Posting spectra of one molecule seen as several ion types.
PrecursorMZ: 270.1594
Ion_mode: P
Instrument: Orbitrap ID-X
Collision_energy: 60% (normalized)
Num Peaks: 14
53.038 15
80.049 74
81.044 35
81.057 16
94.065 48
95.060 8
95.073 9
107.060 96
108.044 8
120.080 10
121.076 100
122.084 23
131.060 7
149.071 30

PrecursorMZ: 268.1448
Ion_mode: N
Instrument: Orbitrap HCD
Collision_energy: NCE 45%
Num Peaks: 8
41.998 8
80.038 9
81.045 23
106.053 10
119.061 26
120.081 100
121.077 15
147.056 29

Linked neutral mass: 269.1521 from 270.1594 as [M+H]+; 269.1521 from 268.1448 as [M-H]-
Question: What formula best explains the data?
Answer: C16H19N3O
Question: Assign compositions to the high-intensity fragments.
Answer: from the [M+H]+ precursor, 121.076 C7H9N2+; 107.060 C6H7N2+; 94.065 C6H8N+; 81.044 C4H5N2+; 80.049 C5H6N+
Question: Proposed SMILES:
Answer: Cc1ccc(NC(=O)C2CC2c2cncn2C)cc1C
Question: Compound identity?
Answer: rac-(1R,2R)-N-(3,4-dimethylphenyl)-2-(1-methyl-1H-imidazol-5-yl)cyclopropane-1-carboxamide
